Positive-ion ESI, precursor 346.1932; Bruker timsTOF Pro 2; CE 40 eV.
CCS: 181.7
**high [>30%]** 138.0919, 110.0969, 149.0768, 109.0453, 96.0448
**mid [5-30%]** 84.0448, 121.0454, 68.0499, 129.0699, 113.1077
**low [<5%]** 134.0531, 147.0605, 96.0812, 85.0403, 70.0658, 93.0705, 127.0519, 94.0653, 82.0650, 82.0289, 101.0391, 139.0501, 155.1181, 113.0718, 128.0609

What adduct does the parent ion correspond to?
[M+H]+
Provide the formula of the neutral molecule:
C19H24FN3O2
Enter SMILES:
CC1CC1N1CC(NC(=O)NC2(c3cccc(F)c3)CCC2)CC1=O
